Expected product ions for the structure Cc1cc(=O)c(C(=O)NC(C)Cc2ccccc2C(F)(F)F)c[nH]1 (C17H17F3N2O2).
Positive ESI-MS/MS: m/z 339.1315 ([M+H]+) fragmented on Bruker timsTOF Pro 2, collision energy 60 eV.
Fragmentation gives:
mz,intensity,formula
65.038,3,
67.018,14,C4H3O+
70.029,5,C3H4NO+
80.050,48,C5H6N+
92.050,51,C6H6N+
95.013,5,
108.045,28,C6H6NO+
109.045,28,C7H6F+
115.055,4,C9H7+
116.050,4,
116.062,2,C9H8+
117.070,3,C9H9+
119.030,3,
127.054,14,
135.056,97,C7H7N2O+
136.040,100,C7H6NO2+
144.081,7,
146.053,13,C10H7F+
147.061,28,C10H8F+
159.042,83,C8H6F3+
Collision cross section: 172.9
